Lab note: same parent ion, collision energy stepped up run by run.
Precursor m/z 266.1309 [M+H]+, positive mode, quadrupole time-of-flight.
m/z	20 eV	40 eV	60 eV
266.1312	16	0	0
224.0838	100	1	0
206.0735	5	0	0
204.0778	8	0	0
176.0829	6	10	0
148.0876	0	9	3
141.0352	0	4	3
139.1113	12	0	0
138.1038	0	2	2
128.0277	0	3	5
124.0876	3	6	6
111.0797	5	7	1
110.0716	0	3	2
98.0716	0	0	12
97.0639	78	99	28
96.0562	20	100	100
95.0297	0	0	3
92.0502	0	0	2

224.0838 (C10H11FN3O2+) is most intense at low collision energy but is overtaken by 96.0562 (C4H6N3+) at high collision energy.
Key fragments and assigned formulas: 224.0838 C10H11FN3O2+, 139.1113 C9H15O+, 98.0716 C4H8N3+, 96.0562 C4H6N3+. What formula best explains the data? C13H16FN3O2. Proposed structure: CC(C)Oc1cc(F)ccc1OCc1ncnn1C. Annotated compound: 5-{[4-fluoro-2-(propan-2-yloxy)phenoxy]methyl}-1-methyl-1H-1,2,4-triazole.
